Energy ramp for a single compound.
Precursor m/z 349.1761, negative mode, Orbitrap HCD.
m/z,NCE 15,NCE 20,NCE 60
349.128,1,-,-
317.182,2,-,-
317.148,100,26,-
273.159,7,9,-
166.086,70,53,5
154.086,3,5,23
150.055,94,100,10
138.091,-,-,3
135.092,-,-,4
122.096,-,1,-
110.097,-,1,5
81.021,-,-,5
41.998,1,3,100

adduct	[M-H]-
fragments	154.086 C8H12NO2-; 41.998 CNO-
formula	C18H26N2O5
smiles	COC(=O)C(CC(C)C)NC(=O)CCNC(=O)c1cccc(OC)c1
name	methyl N-)(3-methoxyphenyl)carbonyl(-beta-alanylleucinate
